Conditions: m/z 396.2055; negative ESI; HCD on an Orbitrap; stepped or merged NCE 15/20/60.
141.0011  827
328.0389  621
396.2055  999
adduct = [M+Cl]-
formula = C20H31N3O3
smiles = COc1cccc(CCCNC(=O)N2CCN(C(=O)C(C)(C)C)CC2)c1
